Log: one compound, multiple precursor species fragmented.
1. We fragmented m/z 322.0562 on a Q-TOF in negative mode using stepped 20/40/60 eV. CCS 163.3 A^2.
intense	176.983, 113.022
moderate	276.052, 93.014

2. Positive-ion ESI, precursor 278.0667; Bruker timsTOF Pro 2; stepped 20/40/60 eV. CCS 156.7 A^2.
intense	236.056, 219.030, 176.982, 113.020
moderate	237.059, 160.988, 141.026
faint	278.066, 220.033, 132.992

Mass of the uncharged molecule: 277.0580 from 322.0562 as [M+HCOO]-, 277.0594 from 278.0667 as [M+H]+.
Based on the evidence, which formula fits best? C11H13F2NO3S. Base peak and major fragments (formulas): from the [M+H]+ precursor, 236.056 C9H12F2NO2S+, 219.030 C9H9F2O2S+, 176.982 C6H3F2O2S+, 160.988 C6H3F2OS+, 113.020 C6H3F2+. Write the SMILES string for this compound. CC(=O)NCCCS(=O)(=O)c1ccc(F)c(F)c1.
